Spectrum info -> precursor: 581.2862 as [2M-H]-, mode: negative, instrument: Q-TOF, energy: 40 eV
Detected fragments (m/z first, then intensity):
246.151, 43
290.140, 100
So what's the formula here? C16H21NO4
Structure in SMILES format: COC1C(C)C(NC(=O)c2cccc(C(=O)O)c2)C1(C)C
